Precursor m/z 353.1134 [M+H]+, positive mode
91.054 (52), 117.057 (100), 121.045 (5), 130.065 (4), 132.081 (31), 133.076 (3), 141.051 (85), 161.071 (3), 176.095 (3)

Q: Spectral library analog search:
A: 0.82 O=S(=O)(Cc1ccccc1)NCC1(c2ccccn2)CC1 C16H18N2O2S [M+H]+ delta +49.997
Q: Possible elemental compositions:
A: C18H22FO2PS (-0.3 ppm), C17H18F2N2O2S (+1.2 ppm), C14H17ClN6O3 (+3.0 ppm), C15H23F2O3PS (-3.5 ppm), C16H23ClF2O2S (-4.0 ppm); 51 CHNOPSFCl formulas within 5 ppm
Q: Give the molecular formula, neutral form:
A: C17H18F2N2O2S
Q: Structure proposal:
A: O=S(=O)(Cc1ccc(C(F)F)cc1)NCC1(c2ccccn2)CC1
Q: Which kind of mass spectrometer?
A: Orbitrap ID-X
Q: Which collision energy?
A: NCE 60%
